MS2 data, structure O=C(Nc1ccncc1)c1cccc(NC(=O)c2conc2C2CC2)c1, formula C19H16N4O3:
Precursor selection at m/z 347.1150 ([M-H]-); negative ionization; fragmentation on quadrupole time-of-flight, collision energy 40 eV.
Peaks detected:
Mass,RelativeIntensity,Annotation
92.052,3,C6H6N-
93.046,2,C5H5N2-
119.026,2,C6H3N2O-
169.077,22,C11H9N2-
186.020,2,
212.083,100,C12H10N3O-
236.083,3,
238.062,5,C13H8N3O2-
Ion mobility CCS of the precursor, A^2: 187.4
